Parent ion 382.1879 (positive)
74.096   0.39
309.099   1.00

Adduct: [M+H]+
Candidate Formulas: C20H23N5O3 (+1.4 ppm), C17H27ClF3N3O (+3.0 ppm), C19H27NO7 (+4.9 ppm), C15H29F2N5S2 (-6.9 ppm), C18H22F3N5O (+7.8 ppm); 60 CHNOPSFCl formulas within 10 ppm
Formula: C20H23N5O3
Precursor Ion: C20H24N5O3+
Fragments: 309.099 C16H13N4O3+; 74.096 C4H12N+
Neutral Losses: C4H11N (diethylamine) to 309.099
Smiles: CCN(CC)C(=O)c1ccccc1NC(=O)c1cc(Cn2cc(C)cn2)on1
Instrument: Bruker timsTOF Pro 2
Collision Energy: 20 eV
Ccs: 196.3
